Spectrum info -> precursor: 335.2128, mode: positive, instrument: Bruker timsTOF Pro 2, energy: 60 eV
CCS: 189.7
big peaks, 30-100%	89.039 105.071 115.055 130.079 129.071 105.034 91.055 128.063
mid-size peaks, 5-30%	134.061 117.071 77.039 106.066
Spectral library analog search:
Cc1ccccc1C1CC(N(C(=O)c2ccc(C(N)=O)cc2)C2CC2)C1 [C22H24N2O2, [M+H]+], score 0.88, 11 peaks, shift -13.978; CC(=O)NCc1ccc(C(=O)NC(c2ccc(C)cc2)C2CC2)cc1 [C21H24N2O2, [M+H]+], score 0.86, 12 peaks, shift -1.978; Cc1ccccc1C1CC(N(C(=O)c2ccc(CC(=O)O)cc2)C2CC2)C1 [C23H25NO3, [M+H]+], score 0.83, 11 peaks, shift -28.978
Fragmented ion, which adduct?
[M+H]+
Formula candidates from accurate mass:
C19H27FN2O2 (-0.4 ppm), C9H25F3N8O2 (+0.8 ppm), C22H26N2O (+3.0 ppm), C14H30N4O3S (+5.0 ppm); 18 CHNOPSFCl formulas within 10 ppm
Give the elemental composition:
C22H26N2O
Assign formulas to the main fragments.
115.055 C9H7+; 105.071 C8H9+; 89.039 C7H5+
Give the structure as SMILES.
Cc1ccccc1C1CC(N(C(=O)c2ccc(CN)cc2)C2CC2)C1
